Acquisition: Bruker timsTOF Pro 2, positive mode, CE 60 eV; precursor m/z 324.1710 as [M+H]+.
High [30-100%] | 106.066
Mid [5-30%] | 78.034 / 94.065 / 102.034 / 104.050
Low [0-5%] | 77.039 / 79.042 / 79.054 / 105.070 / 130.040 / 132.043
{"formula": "C19H21N3O2", "smiles": "CCCN(CCc1ccccn1)C(=O)COc1ccc(C#N)cc1"}
